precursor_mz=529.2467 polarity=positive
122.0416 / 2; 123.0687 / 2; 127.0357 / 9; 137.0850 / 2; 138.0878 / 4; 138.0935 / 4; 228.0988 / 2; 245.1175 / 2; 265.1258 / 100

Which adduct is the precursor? [2M+H]+. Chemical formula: C13H14F2N4. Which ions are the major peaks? 265.1258 C13H15F2N4+; 127.0357 C7H5F2+. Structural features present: benzene ring; aryl fluoride. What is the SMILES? Cn1c(NCc2ccc(F)c(F)c2)nnc1C1CC1. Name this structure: 5-cyclopropyl-N-[(3,4-difluorophenyl)methyl]-4-methyl-4H-1,2,4-triazol-3-amine. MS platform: Bruker timsTOF Pro 2. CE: 20/40/60 eV combined.
